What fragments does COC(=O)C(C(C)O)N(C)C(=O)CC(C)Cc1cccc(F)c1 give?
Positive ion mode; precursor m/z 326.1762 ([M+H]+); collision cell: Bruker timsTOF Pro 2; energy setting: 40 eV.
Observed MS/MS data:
88.0764 ... 27, 98.0605 ... 9, 109.0454 ... 100, 130.0870 ... 41, 146.0531 ... 11, 148.0974 ... 21, 161.0766 ... 28, 179.0874 ... 15
CCS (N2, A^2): 172.8
